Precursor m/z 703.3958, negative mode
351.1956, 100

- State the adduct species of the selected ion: [2M-H]-
- Formula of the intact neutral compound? C19H24N6O
- Exercise: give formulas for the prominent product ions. 351.1956 C19H23N6O-
- Instrument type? Bruker timsTOF Pro 2
- Which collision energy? 20 eV
- CCS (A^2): 263.6
